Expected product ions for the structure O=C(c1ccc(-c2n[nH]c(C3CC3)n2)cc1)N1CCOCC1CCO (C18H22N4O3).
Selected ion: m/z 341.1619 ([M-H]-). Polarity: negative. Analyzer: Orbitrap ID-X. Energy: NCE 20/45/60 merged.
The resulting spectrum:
[
    57.0343 : 0.03
    183.0796 : 0.12
    184.0876 : 0.39
    186.0666 : 0.03
    197.0952 : 0.04
    212.0827 : 0.03
    223.0984 : 0.02
    228.0778 : 0.15
    239.0931 : 0.02
    253.1093 : 0.08
    265.1088 : 0.04
    271.1200 : 0.04
    281.1408 : 0.02
    311.1515 : 0.05
    323.1513 : 0.02
    341.1617 : 1.00
]
